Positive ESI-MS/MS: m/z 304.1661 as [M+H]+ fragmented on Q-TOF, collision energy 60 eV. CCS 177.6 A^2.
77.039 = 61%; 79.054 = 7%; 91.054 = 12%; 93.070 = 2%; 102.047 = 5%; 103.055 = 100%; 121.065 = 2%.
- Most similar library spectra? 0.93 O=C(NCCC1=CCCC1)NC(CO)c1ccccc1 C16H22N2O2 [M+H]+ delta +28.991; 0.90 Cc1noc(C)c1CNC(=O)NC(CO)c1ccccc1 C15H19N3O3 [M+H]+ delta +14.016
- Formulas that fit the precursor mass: C9H21N9OS (-0.5 ppm), C16H21N3O3 (+1.8 ppm), C16H21F4N (-7.2 ppm); 20 CHNOPSFCl formulas within 10 ppm
- Candidate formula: C16H21N3O3
- Peak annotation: 103.055 C8H7+, 91.054 C7H7+, 77.039 C6H5+
- Identify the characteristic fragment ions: 91.054 = benzyl/tropylium; 77.039 = phenyl
- Propose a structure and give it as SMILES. OCC(NCc1noc(C2CCOCC2)n1)c1ccccc1
